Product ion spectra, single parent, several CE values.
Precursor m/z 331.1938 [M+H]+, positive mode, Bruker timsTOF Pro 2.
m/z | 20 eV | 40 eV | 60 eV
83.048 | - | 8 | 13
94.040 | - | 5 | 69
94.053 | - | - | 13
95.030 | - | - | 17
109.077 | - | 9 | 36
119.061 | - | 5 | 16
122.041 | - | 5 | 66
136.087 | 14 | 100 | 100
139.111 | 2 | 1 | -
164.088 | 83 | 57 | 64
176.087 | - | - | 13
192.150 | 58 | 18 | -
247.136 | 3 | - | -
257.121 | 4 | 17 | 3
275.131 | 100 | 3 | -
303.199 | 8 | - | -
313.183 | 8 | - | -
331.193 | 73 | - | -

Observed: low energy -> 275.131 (C14H16FN4O+) base peak; high energy -> 136.087 (C7H10N3+) base peak.
1. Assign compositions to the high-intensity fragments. 275.131 C14H16FN4O+, 257.121 C14H14FN4+, 176.087 C11H11FN+, 164.088 C10H11FN+, 136.087 C7H10N3+, 122.041 C7H5FN+, 119.061 C7H7N2+, 109.077 C6H9N2+
2. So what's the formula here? C18H23FN4O
3. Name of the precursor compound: 3-[(1-tert-butyl-1H-pyrazol-4-yl)amino]-1-(2-fluorophenyl)piperidin-2-one
4. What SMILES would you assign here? CC(C)(C)n1cc(NC2CCCN(c3ccccc3F)C2=O)cn1
